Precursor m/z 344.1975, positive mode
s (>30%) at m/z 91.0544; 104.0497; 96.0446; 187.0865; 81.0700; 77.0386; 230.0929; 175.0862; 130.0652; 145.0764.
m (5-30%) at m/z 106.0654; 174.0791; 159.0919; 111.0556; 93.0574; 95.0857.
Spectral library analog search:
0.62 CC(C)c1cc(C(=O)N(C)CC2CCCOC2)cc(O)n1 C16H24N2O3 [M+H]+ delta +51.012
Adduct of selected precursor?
[M+H]+
Monoisotopic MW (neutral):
343.1896
Possible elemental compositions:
C16H26FN3O4 (-1.5 ppm), C19H25N3O3 (+1.8 ppm), C17H27F2N3S (+2.5 ppm), C14H31FNO5P (-6.3 ppm), C16H26F5NO (-9.4 ppm); 40 CHNOPSFCl formulas within 10 ppm
Provide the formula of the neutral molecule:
C19H25N3O3
Peak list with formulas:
187.0865 C11H11N2O+; 96.0446 C5H6NO+; 81.0700 C6H9+
Predicted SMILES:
Cn1c(CNC(=O)CC2(O)CCCCC2)cc(=O)n1-c1ccccc1
MS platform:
Bruker timsTOF Pro 2
CE:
60 eV
CCS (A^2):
186.8
